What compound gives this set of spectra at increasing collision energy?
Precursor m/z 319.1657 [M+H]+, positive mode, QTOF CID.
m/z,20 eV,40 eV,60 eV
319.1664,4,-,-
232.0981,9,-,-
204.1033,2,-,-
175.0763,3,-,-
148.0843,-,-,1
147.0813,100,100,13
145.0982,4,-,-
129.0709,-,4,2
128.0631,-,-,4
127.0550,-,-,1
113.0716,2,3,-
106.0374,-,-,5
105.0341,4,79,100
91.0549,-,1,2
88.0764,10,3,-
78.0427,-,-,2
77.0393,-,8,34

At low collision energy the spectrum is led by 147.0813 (C10H11O+); at high energy, 105.0341 (C7H5O+) takes over.
1. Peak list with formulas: 147.0813 C10H11O+, 105.0341 C7H5O+, 88.0764 C4H10NO+, 77.0393 C6H5+
2. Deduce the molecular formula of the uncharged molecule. C17H22N2O4
3. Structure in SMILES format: c1ccccc1C1(C(=O)N2CC(=O)N(CCOC)C2)CCCO1
